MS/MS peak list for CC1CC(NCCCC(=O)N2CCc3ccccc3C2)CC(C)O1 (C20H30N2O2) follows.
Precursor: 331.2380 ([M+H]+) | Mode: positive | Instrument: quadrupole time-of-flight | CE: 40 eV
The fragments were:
mz,intensity,formula
117.071,7,C9H9+
134.097,4,C9H12N+
142.066,12,C10H8N+
160.076,21,C10H10NO+
202.123,100,C13H16NO+
